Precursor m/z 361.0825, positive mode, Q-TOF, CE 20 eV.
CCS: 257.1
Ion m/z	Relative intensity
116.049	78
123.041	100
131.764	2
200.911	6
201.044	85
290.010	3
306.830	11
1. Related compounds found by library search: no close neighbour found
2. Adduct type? [M+Na]+
3. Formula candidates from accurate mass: C8H13ClF2N10O (+0.7 ppm), C15H18N2O5S (-1.1 ppm), C8H15F5N6OS (-4.6 ppm), C10H19ClF4N4S (-6.6 ppm); 94 CHNOPSFCl formulas within 10 ppm
4. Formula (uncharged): C15H18N2O5S
5. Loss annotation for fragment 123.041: C10H10N2O3S
6. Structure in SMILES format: O=C(OC)C(NS(=O)(=O)c1cnc(-c2ccccc2)o1)C(C)C
7. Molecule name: methyl (2S)-3-methyl-2-(2-phenyl-1,3-oxazole-5-sulfonamido)butanoate
